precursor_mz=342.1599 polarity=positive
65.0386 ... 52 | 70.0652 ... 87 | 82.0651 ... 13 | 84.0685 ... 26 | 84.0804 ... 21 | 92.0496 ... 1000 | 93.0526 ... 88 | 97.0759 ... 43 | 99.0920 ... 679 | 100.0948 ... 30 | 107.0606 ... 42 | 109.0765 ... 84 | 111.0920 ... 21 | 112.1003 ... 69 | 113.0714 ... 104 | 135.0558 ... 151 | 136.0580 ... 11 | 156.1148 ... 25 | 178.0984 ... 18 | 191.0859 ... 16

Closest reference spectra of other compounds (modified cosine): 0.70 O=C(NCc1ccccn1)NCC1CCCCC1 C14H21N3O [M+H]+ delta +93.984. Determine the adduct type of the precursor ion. [M+H]+. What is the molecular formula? C14H23N5O3S. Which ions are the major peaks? 135.0558 C7H7N2O+, 113.0714 C5H9N2O+, 112.1003 C6H12N2+, 109.0765 C6H9N2+, 99.0920 C5H11N2+, 92.0496 C6H6N+, 70.0652 C4H8N+, 65.0386 C5H5+. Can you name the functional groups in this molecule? tertiary amine; sulfonamide; urea; pyridine; piperazine. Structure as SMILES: C1CN(S(C)(=O)=O)CCN1CCNC(=O)NCc1ccccn1. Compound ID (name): 3-[2-(4-methanesulfonylpiperazin-1-yl)ethyl]-1-[(pyridin-2-yl)methyl]urea. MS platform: Bruker timsTOF Pro 2. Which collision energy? 60 eV. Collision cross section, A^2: 180.6.
